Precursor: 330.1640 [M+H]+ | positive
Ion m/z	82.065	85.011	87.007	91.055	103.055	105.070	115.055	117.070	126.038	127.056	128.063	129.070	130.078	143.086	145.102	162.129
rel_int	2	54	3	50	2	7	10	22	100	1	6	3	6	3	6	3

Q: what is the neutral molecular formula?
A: C18H23N3OS
Q: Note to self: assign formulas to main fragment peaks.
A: 145.102 C11H13+; 130.078 C10H10+; 128.063 C10H8+; 126.038 C6H8NS+; 117.070 C9H9+; 115.055 C9H7+; 105.070 C8H9+; 91.055 C7H7+
Q: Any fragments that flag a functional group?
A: 91.055 = benzyl/tropylium
Q: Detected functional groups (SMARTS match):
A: urea; benzene ring; pyrrolidine; thiazole
Q: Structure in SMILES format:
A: N1(C(=O)NC(C)c2csc(C)n2)CCC(Cc2ccccc2)C1
Q: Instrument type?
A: Bruker timsTOF Pro 2
Q: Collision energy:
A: 60 eV
Q: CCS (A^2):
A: 182.0
